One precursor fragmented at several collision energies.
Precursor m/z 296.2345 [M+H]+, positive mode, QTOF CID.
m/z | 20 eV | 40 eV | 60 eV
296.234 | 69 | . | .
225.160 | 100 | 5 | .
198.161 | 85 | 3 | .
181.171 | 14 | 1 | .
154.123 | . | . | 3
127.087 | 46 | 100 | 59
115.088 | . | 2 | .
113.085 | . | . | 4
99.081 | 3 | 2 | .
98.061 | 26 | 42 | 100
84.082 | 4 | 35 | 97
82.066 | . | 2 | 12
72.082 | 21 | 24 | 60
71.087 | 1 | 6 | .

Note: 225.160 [C12H21N2O2+] is the top peak at low CE, replaced by 98.061 [C5H8NO+] once the energy is high.
FRAGMENTS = 225.160 C12H21N2O2+, 198.161 C10H20N3O+, 181.171 C11H21N2+, 127.087 C6H11N2O+, 98.061 C5H8NO+, 84.082 C5H10N+, 82.066 C5H8N+, 72.082 C4H10N+
FORMULA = C16H29N3O2
SMILES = CCC(CC)C(=O)N1CCC(NC(=O)N2CCCC2)CC1
